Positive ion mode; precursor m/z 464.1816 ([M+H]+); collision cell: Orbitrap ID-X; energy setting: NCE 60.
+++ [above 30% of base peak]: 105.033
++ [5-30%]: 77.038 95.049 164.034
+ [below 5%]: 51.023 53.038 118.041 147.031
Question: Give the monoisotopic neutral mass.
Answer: 463.1743
Question: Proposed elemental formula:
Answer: C25H25N3O6
Question: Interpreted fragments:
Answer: 164.034 C8H6NO3+; 105.033 C7H5O+; 77.038 C6H5+
Question: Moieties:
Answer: amide, nitro, benzene ring
Question: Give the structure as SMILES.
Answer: CCOc1cc(NC(=O)c2ccc(C)c([N+](=O)[O-])c2)c(OCC)cc1NC(=O)c1ccccc1
